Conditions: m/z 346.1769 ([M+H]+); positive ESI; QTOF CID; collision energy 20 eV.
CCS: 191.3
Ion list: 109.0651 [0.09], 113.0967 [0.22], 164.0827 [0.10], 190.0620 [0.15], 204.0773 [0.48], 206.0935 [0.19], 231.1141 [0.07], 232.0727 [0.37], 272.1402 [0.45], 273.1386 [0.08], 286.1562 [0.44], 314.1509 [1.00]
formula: C18H23N3O4
rdbe: 9
smiles: COC1(C(=O)Nc2ccc(OCc3noc(C)n3)cc2)CCCCC1
